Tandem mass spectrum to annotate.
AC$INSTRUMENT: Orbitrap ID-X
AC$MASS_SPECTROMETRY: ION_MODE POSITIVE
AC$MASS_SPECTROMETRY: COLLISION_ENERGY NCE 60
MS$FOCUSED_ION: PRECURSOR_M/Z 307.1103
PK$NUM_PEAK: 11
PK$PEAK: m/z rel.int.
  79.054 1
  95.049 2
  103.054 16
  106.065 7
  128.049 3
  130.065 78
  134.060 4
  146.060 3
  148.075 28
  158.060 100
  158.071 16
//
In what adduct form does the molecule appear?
[M+H]+
Determine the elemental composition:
C15H18N2O3S
What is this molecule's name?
EiM08-36790
Proposed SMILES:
C(CC(NC(=O)c1ccc2ccn(C)c2c1)C(=O)O)SC
